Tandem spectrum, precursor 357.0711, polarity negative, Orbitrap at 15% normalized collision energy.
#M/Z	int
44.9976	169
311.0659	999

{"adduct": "[M+HCOO]-", "candidate_formulas": "C9H9FN8O4 (-0.6 ppm), C17H13FN2OS (-1.2 ppm), C10H13N6O4P (-2.2 ppm), C12H22ClO3PS (+4.2 ppm); 35 CHNOPSFCl formulas within 5 ppm", "formula": "C17H13FN2OS", "neutral_losses": "CH2O2 (formic acid from the adduct) to 311.0659", "smiles": "O=C(NCc1ccc(F)cc1)c1ccc(-c2ccsc2)nc1", "name": "N-[(4-FLUOROPHENYL)METHYL]-6-(THIOPHEN-3-YL)PYRIDINE-3-CARBOXAMIDE"}
